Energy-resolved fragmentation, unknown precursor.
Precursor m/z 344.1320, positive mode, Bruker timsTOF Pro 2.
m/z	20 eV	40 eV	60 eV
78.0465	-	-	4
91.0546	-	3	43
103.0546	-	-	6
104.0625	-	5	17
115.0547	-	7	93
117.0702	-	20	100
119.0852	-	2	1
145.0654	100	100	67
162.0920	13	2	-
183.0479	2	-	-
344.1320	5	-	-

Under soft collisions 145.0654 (C10H9O+) leads; under hard collisions 117.0702 (C9H9+) leads.
ADDUCT: [M+H]+
FRAGMENTS: 162.0920 C10H12NO+, 145.0654 C10H9O+, 117.0702 C9H9+, 115.0547 C9H7+, 104.0625 C8H8+, 91.0546 C7H7+
FORMULA: C19H21NO3S
SMILES: CS(=O)(=O)CC(NC(=O)c1ccc2c(c1)CCC2)c1ccccc1
NAME: N-(2-methanesulfonyl-1-phenylethyl)-2,3-dihydro-1H-indene-5-carboxamide
